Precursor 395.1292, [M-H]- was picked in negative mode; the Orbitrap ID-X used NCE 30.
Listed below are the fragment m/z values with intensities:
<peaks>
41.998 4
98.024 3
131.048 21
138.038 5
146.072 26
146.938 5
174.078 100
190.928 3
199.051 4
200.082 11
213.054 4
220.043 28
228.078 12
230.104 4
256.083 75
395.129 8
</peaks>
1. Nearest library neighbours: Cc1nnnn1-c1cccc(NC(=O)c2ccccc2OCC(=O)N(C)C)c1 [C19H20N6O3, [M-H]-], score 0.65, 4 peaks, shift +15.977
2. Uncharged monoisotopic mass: 396.1368
3. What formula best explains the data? C19H20N6O2S
4. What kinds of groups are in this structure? amide; benzene ring; thiophene
5. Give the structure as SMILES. Cn1nnnc1-c1cccc(NC(=O)CCC(=O)N2CCc3sccc3C2)c1
